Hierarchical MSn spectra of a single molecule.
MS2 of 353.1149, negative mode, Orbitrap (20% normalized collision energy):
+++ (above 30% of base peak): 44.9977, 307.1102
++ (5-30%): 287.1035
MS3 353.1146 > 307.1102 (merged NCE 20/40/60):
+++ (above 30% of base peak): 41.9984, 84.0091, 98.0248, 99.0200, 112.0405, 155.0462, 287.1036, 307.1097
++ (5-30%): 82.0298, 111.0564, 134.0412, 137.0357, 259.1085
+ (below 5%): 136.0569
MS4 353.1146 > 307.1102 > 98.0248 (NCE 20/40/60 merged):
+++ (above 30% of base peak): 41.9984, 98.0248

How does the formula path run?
C16H18FN2O6- -(CH2O2)-> C15H16FN2O4- -(C11H12FNO2)-> C4H4NO2-
1. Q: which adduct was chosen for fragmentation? [M+HCOO]-
2. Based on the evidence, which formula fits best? C15H17FN2O4
3. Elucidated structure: COC(CNC(=O)CN1C(=O)CCC1=O)c1cccc(F)c1
